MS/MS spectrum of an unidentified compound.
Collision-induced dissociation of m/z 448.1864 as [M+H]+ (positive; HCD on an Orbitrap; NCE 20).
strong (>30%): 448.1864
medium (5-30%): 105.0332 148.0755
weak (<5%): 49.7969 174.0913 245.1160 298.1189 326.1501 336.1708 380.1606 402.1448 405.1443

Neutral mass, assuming [M+H]+: 448.1864 - 1.0073 = 447.1791 Da.
For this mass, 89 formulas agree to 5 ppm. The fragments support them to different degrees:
C15H23F2N9O5 +0.2 ppm, 95%
C25H25N3O5 -0.7 ppm, 95%
C20H26ClN7O3 +1.2 ppm, 95%
C19H26N7O4P +1.6 ppm, 95%
C18H25N9O3S -2.2 ppm, 95%
Coverage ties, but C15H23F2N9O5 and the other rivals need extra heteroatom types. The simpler C25H25N3O5 is right (-0.7 ppm; RDBE 15).
Key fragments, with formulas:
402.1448 C23H20N3O4+, loss of ethanol (C2H6O)
326.1501 C18H20N3O3+, loss of C7H6O2
148.0755 C9H10NO+, loss of C16H16N2O4
105.0332 C7H5O+, loss of C18H21N3O4; benzoyl
Explained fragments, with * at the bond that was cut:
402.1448 *C(=O)c1ccc(N2CCN(C(=O)c3ccccc3)CC2)c(NC(=O)c2ccco2)c1
326.1501 *Nc1cc(C(=O)O*)ccc1N1CCN(C(=O)c2ccccc2)CC1
105.0332 *C(=O)c1ccccc1
The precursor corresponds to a C25H25N3O5 species with structure CCOC(=O)c1ccc(N2CCN(C(=O)c3ccccc3)CC2)c(NC(=O)c2ccco2)c1.
